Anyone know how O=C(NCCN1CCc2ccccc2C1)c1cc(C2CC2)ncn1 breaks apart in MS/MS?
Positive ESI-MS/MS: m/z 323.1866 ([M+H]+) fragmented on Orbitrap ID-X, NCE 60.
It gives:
45.033(13)
65.038(11) C5H5+
82.065(2) C5H8N+
92.049(40)
110.060(15) C6H8NO+
117.070(4) C9H9+
119.060(61) C7H7N2+
134.096(8) C9H12N+
137.071(34)
146.071(78) C8H8N3+
147.055(7) C8H7N2O+
160.112(10) C11H14N+
172.087(4) C10H10N3+
190.097(100) C10H12N3O+
